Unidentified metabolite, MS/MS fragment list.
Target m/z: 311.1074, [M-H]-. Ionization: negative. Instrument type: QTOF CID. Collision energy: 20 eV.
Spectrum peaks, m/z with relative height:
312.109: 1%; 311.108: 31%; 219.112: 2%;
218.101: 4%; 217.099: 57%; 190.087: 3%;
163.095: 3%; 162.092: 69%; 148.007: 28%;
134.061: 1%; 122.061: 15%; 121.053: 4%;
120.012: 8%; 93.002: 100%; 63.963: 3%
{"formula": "C14H20N2O4S", "smiles": "c1cc(C)cc2c1N(C(=O)CNS(=O)(=O)CC)CC(C)O2", "name": "N-[2-(2,7-dimethyl-3,4-dihydro-2H-1,4-benzoxazin-4-yl)-2-oxoethyl]ethane-1-sulfonamide"}
